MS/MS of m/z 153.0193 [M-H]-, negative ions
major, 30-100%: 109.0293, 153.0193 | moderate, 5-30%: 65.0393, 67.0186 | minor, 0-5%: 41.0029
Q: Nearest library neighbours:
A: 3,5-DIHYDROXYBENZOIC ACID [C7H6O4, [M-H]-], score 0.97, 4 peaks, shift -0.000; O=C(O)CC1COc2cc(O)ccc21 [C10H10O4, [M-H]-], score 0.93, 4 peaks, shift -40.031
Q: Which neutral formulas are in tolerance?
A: C7H6O4 (-0.2 ppm), C5H8F2OS (+1.2 ppm)
Q: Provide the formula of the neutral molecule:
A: C7H6O4
Q: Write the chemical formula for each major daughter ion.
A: 109.0293 C6H5O2-, 65.0393 C5H5-
Q: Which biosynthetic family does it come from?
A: Shikimates and Phenylpropanoids; Phenolic acids (C6-C1); Simple phenolic acids
Q: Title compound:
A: 2,4-dihydroxybenzoic acid
Q: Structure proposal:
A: O=C(O)c1ccc(O)cc1O
Q: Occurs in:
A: Olea europaea
Q: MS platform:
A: Orbitrap ID-X
Q: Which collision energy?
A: NCE 20
